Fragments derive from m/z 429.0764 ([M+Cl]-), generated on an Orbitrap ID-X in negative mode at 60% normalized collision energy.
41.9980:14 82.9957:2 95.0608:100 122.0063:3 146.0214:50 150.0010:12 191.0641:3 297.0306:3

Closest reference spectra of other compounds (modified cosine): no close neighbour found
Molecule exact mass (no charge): 394.1075
Possible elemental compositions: C13H25Cl2FN2O6 (-0.9 ppm), C18H17F3N4OS (-1.3 ppm), C14H26Cl2F2N2O2S (+2.5 ppm); 96 CHNOPSFCl formulas within 5 ppm
Chemical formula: C18H17F3N4OS
Fragmentation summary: 41.9980 CNO-
List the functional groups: amide; pyridine; thiophene; pyrazole; trifluoromethyl
Canonical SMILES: Cc1cc(C)n(C(CNC(=O)c2ccc(C(F)(F)F)nc2)c2ccsc2)n1
